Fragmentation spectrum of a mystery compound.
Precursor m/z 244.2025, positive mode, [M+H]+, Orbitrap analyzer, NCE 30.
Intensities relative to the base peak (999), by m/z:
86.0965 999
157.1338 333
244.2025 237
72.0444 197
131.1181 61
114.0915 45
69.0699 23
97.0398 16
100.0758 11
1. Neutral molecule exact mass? 243.1947
2. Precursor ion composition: C12H26N3O2+
3. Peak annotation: 157.1338 C8H17N2O+, 86.0965 C5H12N+, 72.0444 C3H6NO+
4. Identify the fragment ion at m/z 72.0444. C3H6NO+
5. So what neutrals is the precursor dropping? C4H9NO (morpholine) to 157.1338
6. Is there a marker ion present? 86.0965 = leucine/isoleucine immonium
7. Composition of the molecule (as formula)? C12H25N3O2
8. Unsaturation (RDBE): 2
9. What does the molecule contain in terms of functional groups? amide; primary amine; tertiary amine; morpholine
10. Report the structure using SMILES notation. CCC(C)C(N)C(=O)NCCN1CCOCC1
